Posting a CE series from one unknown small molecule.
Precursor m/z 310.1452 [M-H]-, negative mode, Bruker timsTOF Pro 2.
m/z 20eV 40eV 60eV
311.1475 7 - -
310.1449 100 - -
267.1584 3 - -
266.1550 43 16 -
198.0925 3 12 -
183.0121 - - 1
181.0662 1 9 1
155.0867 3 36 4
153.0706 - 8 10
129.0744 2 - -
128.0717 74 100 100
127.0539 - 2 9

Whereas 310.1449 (C19H20NO3-) is the most intense fragment under gentle conditions, 128.0717 (C6H10NO2-) prevails under harsh ones.
Peak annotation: 266.1550 C18H20NO-, 198.0925 C13H12NO-, 155.0867 C12H11-, 153.0706 C12H9-, 128.0717 C6H10NO2-. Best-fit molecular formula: C19H21NO3. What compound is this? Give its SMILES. O=C(O)C1CCCN(C(=O)CCc2ccc3ccccc3c2)C1.
